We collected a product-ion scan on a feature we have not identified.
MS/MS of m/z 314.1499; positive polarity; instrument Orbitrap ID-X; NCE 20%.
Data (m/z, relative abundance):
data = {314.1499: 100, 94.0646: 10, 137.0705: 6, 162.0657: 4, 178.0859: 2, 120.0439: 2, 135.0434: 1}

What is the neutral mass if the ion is [M+H]+? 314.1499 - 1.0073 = 313.1426 Da.
17 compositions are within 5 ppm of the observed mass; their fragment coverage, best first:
C17H19N3O3 -0.1 ppm, 100%
C12H20ClN7O +2.7 ppm, 100%
C11H20N7O2P +3.2 ppm, 100%
C14H20FN3O4 -3.7 ppm, 100%
C10H16FN9O2 +4.9 ppm, 100%
Fragment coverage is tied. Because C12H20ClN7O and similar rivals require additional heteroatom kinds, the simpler C17H19N3O3 is chosen (-0.1 ppm; RDBE 10).
Going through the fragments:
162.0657 C8H8N3O+, loss of C9H12O2
137.0705 C7H9N2O+, loss of C10H11NO2
94.0646 C6H8N+, loss of C11H12N2O3
Pieces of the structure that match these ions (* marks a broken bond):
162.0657 *C=NNC(=O)c1ccc(C)nc1
137.0705 *NC(=O)c1ccc(C)nc1
94.0646 *c1ccc(C)nc1
The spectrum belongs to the C17H19N3O3 compound CCOc1ccc(C=NNC(=O)c2ccc(C)nc2)cc1OC.
Mirror-image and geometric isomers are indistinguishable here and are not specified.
